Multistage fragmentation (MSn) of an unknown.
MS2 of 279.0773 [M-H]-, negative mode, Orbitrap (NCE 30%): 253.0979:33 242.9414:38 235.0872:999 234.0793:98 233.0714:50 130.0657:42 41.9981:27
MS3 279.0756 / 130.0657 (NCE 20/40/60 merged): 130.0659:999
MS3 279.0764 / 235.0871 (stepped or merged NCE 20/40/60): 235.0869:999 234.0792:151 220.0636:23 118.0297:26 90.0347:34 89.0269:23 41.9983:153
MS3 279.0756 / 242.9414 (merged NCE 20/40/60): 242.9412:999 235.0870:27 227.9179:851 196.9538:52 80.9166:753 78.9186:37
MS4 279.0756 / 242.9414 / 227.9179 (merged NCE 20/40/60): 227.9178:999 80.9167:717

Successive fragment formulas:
C16H11N2O3-, minus CO2 gives C15H11N2O-
Q: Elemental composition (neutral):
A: C16H12N2O3
Q: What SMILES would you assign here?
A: c1cc(-c2noc(-c3ccc(C(=O)O)cc3)n2)ccc1C
